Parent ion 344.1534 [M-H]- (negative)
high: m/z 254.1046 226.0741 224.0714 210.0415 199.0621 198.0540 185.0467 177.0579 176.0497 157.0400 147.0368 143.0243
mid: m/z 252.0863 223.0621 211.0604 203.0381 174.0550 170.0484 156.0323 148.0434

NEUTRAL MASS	345.1601
CANDIDATE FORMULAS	C17H20FN5O2 (+1.7 ppm), C17H23N5OS (-4.8 ppm), C13H29Cl2N3O3 (+6.0 ppm), C14H24FN5O2S (-8.1 ppm); 49 CHNOPSFCl formulas within 10 ppm
FORMULA	C17H20FN5O2
SMILES	C1CCN(C(=O)CCC)C1C(=O)Nc1ccc(-c2nc[nH]n2)cc1F
INSTRUMENT	Bruker timsTOF Pro 2
COLLISION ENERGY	60 eV
CCS	187.1
